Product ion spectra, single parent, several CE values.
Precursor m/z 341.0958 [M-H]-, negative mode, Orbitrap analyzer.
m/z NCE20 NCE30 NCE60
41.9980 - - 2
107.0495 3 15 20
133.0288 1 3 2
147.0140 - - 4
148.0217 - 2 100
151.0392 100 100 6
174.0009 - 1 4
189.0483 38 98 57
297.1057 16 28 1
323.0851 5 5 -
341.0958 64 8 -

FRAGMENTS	297.1057 C17H17N2OS-, 189.0483 C10H9N2S-, 151.0392 C8H7O3-, 107.0495 C7H7O-
FORMULA	C18H18N2O3S
SMILES	Cc1nc(-c2ccc(NC(=O)C3CC=CCC3C(=O)O)cc2)cs1
NAME	6-{[4-(2-methyl-1,3-thiazol-4-yl)anilino]carbonyl}-3-cyclohexene-1-carboxylic acid
